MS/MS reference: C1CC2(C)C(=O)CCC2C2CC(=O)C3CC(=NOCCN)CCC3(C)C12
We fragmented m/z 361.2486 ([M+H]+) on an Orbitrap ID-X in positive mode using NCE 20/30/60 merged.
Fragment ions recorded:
mz <- c(44.050, 62.060, 69.057, 93.070, 105.070, 108.081, 145.101, 282.186, 300.196, 301.204, 302.212, 361.249)
intensity <- c(28, 30, 34, 20, 30, 19, 34, 19, 43, 48, 100, 59)
ann <- c("C2H6N+", "C2H8NO+", "C4H7N+", "C7H9+", "C8H9+", "C7H10N+", "C11H13+", "C19H24NO+", "C19H26NO2+", "C19H27NO2+", "C19H28NO2+", "C21H33N2O3+")
